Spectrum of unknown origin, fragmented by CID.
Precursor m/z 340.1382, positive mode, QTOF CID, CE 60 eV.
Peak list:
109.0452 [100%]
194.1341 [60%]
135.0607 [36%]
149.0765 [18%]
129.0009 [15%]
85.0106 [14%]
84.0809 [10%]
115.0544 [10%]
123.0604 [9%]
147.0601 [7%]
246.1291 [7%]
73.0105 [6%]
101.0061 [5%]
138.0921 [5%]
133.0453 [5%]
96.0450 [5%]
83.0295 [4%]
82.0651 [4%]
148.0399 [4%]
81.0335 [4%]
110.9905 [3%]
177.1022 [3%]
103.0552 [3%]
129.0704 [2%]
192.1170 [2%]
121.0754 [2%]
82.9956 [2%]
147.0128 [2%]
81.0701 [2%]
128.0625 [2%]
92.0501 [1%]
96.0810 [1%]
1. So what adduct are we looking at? [M+H]+
2. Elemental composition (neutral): C17H22FNO3S
3. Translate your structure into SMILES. Fc1cccc(CC2CCN(C(=O)C3CCS(=O)(=O)C3)CC2)c1
